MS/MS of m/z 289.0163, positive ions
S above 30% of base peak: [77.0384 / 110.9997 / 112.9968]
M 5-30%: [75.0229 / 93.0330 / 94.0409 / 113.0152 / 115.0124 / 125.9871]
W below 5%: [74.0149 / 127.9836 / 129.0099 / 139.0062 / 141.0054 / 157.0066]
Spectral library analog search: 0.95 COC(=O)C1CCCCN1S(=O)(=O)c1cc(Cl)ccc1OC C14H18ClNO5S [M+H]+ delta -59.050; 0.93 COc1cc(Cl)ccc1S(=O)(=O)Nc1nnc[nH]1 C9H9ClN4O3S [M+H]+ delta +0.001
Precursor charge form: [M+H]+
Elemental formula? C9H9ClN4O3S
Which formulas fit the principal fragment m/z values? 129.0099 C6H6ClO+; 113.0152 C6H6Cl+; 110.9997 C6H4Cl+; 93.0330 C6H5O+; 77.0384 C6H5+; 75.0229 C6H3+
Double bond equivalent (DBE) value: 7
Annotation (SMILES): COc1ccc(Cl)cc1S(=O)(=O)Nc1nc[nH]n1
MS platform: Bruker timsTOF Pro 2
Which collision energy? 40 eV
Collision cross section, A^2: 158.2
